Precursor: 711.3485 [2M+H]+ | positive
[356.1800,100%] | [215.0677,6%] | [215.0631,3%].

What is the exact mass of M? 355.1707. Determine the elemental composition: C17H23F2N3O3. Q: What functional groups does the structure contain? urea, pyridine, morpholine. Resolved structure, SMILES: CC1(C2CC2)CN(C(=O)NCc2ccncc2OCC(F)F)CCO1. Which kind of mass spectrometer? Bruker timsTOF Pro 2. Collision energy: 40 eV. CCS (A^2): 267.9.
